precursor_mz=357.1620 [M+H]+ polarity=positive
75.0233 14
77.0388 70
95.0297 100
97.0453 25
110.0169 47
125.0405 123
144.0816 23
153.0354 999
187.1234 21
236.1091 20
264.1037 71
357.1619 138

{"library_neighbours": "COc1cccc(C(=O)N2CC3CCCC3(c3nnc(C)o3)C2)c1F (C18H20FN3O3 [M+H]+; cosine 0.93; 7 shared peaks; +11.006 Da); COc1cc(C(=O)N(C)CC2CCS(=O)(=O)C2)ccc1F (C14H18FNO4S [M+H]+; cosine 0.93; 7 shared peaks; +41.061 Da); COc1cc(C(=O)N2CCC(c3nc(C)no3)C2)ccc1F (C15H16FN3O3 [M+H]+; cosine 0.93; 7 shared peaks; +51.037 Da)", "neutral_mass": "356.1536", "formula": "C20H21FN2O3", "diagnostic_ions": "77.0388 = phenyl", "smiles": "COc1ccc(C(=O)N2CCCC(C(=O)Nc3ccccc3)C2)cc1F", "instrument": "Bruker timsTOF Pro 2", "collision_energy": "20/40/60 eV combined", "ccs": "188.6"}
